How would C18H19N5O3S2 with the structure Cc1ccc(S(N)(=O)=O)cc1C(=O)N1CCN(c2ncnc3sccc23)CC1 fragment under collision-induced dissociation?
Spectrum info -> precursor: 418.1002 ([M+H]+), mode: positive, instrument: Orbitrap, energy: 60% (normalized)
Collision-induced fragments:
79.054 12
89.038 6 C7H5+
106.065 32 C7H8N+
107.049 15
170.027 6 C7H8NO2S+
188.037 7
198.022 100 C8H8NO3S+
267.080 11 C12H15N2O3S+
